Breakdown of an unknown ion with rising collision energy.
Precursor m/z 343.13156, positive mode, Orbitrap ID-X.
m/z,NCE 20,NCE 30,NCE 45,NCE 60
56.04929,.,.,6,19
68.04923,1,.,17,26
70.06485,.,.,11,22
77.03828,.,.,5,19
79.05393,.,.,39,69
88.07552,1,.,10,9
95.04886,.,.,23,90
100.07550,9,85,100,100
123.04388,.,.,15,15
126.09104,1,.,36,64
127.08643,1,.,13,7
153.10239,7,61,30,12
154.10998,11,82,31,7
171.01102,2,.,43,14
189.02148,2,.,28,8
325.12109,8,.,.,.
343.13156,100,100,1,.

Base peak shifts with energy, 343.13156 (C15H23N2O5S+) first, then 100.07550 (C5H10NO+) at the top of the ramp.
Adduct	[M+H]+
Fragments	171.01102 C7H7O3S+; 154.10998 C8H14N2O+; 153.10239 C8H13N2O+; 127.08643 C6H11N2O+; 126.09104 C7H12NO+; 123.04388 C7H7O2+; 100.07550 C5H10NO+; 95.04886 C6H7O+
Formula	C15H22N2O5S
Smiles	COc1ccccc1S(=O)(=O)N1CC(O)C(N2CCOCC2)C1
